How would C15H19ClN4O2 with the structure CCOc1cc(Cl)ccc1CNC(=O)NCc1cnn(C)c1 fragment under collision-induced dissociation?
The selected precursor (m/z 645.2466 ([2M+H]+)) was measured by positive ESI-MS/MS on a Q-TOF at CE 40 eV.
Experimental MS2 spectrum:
**dominant (>30%)** 83.0614 [C4H7N2+], 169.0421 [C9H10ClO+]
**intermediate (5-30%)** 95.0615 [C5H7N2+], 138.0667 [C6H8N3O+]
**minor (<5%)** 167.0927 [C7H11N4O+], 208.1083
Ion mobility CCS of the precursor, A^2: 241.5
